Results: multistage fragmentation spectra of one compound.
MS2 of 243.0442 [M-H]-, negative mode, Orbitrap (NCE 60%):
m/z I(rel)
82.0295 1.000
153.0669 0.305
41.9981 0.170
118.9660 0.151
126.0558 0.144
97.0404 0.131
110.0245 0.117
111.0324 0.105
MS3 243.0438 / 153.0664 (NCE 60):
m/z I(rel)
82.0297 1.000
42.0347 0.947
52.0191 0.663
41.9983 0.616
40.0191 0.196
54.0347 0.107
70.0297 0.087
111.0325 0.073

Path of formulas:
C9H11N2O4S-, minus C2H2O2S gives C7H9N2O2-
1. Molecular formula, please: C9H12N2O4S
2. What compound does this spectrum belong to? Pidotimod
3. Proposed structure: O=C1CCC(C(=O)N2CSCC2C(=O)O)N1
